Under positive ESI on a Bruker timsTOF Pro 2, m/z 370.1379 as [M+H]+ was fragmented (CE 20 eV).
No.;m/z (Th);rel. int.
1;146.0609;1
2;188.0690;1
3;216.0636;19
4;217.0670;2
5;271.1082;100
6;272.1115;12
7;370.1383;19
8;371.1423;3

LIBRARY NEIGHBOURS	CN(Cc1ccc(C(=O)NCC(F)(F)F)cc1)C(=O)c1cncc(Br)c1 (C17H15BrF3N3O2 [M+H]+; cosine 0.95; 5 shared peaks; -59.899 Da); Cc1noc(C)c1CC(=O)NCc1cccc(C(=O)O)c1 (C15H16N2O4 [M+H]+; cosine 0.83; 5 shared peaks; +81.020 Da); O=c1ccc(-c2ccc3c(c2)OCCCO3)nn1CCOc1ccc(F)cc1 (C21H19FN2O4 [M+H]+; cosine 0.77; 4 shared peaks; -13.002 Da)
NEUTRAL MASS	369.1300
CANDIDATE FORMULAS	C17H18F3N3O3 (+1.6 ppm), C11H19F3N7O2P (+4.4 ppm), C18H24ClNO5 (-10.0 ppm); 93 CHNOPSFCl formulas within 10 ppm
FORMULA	C17H18F3N3O3
FRAGMENTS	271.1082 C15H15N2O3+, 216.0636 C10H9F3NO+
RDBE	9
SMILES	Cc1noc(C)c1C(=O)N(C)Cc1ccc(C(=O)NCC(F)(F)F)cc1
